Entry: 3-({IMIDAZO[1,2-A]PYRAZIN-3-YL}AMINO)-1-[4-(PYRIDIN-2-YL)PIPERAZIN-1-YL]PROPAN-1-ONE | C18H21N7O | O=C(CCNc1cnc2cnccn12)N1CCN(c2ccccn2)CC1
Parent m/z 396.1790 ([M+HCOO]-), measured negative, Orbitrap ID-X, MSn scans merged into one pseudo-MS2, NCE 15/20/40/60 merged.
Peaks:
350.173 | 448 C18H20N7O-
204.114 | 752 C11H14N3O-
162.104 | 757 C9H12N3-
133.052 | 49 C6H5N4-
119.062 | 32 C7H7N2-
107.062 | 21 C6H7N2-
93.046 | 100 C5H5N2-
44.998 | 999
41.003 | 62 C2HO-
